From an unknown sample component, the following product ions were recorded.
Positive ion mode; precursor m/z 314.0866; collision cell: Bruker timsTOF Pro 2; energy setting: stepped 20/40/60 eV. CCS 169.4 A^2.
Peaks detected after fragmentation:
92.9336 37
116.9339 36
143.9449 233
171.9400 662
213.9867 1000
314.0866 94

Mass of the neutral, [M+H]+ basis: 314.0866 - 1.0073 = 313.0793 Da
Allowing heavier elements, C13H20BrN3O fits at +1.1 ppm (RDBE 5).
Main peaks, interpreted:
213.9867 C8H9BrNO+, loss of C5H12N2
171.9400 C5H3BrNO+, loss of C8H18N2
143.9449 C4H3BrN+, loss of C9H18N2O
Interpreted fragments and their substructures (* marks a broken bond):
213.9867 *C(=O)c1cc(Br)cn1C(C)C
171.9400 *C(=O)c1cc(Br)cn1*
143.9449 *c1cc(Br)cn1*
Record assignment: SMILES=CC1CNCCN1C(=O)c1cc(Br)cn1C(C)C; formula=C13H20BrN3O
